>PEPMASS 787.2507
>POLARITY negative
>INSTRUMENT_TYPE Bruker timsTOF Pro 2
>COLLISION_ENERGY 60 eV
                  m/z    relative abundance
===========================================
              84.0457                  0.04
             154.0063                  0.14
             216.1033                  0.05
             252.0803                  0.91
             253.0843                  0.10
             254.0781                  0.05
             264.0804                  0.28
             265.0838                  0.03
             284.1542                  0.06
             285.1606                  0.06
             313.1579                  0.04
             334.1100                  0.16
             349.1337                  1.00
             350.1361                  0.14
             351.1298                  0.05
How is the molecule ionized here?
[2M-H]-
Formula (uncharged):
C19H23ClN2O5
For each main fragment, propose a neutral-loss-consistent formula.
285.1606 C17H21N2O2-; 264.0804 C14H15ClNO2-; 252.0803 C13H15ClNO2-; 216.1033 C13H14NO2-; 154.0063 C7H5ClNO-; 84.0457 C4H6NO-
Identify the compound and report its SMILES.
COc1ccc(C(NC(=O)C2CCCN(C(=O)C3CC3)C2)C(=O)O)cc1Cl
